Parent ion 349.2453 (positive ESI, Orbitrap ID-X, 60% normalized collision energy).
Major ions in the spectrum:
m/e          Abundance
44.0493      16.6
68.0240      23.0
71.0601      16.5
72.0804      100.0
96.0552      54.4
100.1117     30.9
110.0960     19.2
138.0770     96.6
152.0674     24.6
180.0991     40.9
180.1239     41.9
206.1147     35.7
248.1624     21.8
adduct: [M+H]+
fragments: 206.1147 C8H12N7+; 180.1239 C8H14N5+; 180.0991 C6H10N7+; 138.0770 C5H8N5+; 110.0960 C7H12N+; 100.1117 C6H14N+; 72.0804 C4H10N+; 44.0493 C2H6N+
formula: C16H28N8O
groups: amide; aniline nitrogen; nitrile
smiles: n1c(NC(C)C)nc(NCC)nc1N(C#N)C(C)C(=O)N(CC)CC
